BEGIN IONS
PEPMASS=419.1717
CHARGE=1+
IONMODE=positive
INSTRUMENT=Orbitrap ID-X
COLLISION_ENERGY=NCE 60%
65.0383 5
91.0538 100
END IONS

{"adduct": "[M+H]+", "neutral_mass": "418.1641", "candidate_formulas": "C22H30Cl2F2O (+0.6 ppm), C23H22N4O4 (+0.8 ppm), C16H32Cl2N2O6 (+1.6 ppm); 82 CHNOPSFCl formulas within 5 ppm", "formula": "C23H22N4O4", "fragments": "91.0538 C7H7+", "diagnostic_ions": "91.0538 = benzyl/tropylium", "smiles": "O=C(NCc1ccc(C(=O)N2CCc3c(nc[nH]c3=O)C2)cc1)OCc1ccccc1"}
